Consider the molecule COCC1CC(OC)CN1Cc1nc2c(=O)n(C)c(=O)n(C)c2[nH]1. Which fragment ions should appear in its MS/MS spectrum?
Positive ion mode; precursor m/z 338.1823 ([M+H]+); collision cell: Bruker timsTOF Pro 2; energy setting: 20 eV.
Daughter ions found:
[114.092,15] C6H12NO+
[146.118,100] C7H16NO2+
[158.118,17] C8H16NO2+
[193.073,16] C8H9N4O2+
[338.183,16] C15H24N5O4+
Ion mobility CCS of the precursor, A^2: 182.1
